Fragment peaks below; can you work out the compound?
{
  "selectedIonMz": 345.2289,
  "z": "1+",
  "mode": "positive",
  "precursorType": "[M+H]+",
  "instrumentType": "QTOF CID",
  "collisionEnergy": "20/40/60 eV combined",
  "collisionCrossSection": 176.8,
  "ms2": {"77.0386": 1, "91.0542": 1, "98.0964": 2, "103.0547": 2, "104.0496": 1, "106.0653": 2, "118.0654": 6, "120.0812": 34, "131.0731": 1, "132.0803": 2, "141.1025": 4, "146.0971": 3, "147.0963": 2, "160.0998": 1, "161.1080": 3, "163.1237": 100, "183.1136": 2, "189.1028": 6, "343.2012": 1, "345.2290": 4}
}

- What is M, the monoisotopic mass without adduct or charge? 344.2212
- Molecular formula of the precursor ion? C19H29N4O2+
- Fragment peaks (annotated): 189.1028 C11H13N2O+, 163.1237 C10H15N2+, 146.0971 C10H12N+, 141.1025 C7H13N2O+, 120.0812 C8H10N+, 118.0654 C8H8N+
- Peak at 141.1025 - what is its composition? C7H13N2O+
- Which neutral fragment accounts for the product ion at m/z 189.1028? C8H16N2O
- Determine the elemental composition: C19H28N4O2
- Total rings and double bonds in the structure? 8
- Predicted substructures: amide, aniline nitrogen, urea, benzene ring, piperidine, piperazine
- Annotation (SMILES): CC(=O)N1CCC(CNC(=O)N2CCN(c3ccccc3)CC2)CC1
- Name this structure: N-[(1-acetylpiperidin-4-yl)methyl]-4-phenylpiperazine-1-carboxamide
